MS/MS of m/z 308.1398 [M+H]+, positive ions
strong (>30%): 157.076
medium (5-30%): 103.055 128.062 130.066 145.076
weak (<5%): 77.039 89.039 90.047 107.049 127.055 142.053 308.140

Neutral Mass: 307.1321
Candidate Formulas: C11H17N9S (-0.8 ppm), C18H17N3O2 (+1.5 ppm), C10H21F4N3OS (-5.3 ppm), C11H14FN9O (+6.5 ppm), C16H16F3N3 (+9.4 ppm); 31 CHNOPSFCl formulas within 10 ppm
Formula: C18H17N3O2
Diagnostic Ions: 77.039 = phenyl
Smiles: O=C(Cc1ccccc1O)NCc1ccc(-n2cccn2)cc1
Name: 2-(2-hydroxyphenyl)-N-{[4-(1H-pyrazol-1-yl)phenyl]methyl}acetamide
Instrument: Bruker timsTOF Pro 2
Collision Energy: 20/40/60 eV combined
Ccs: 162.9
